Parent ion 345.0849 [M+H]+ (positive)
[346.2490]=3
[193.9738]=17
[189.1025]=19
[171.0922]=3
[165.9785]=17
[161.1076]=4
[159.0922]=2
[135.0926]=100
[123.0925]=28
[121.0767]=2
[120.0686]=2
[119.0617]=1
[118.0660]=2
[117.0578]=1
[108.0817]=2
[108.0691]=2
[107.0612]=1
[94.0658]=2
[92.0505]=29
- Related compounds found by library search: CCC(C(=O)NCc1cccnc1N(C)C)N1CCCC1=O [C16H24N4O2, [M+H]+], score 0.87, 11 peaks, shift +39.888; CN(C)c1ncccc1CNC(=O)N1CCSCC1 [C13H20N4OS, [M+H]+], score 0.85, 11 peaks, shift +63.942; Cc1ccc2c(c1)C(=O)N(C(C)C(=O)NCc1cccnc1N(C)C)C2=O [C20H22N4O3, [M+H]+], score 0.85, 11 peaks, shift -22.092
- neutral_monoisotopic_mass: 344.0766
- Predicted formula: C16H16N4OS2
- Major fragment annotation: 135.0926 C8H11N2+; 123.0925 C7H11N2+; 92.0505 C6H6N+
- Ring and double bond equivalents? 11
- Write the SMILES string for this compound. CN(C)c1ncccc1CNC(=O)c1cnc(-c2ccsc2)s1
- Instrument: Bruker timsTOF Pro 2
- Which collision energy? 40 eV
- CCS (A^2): 187.5
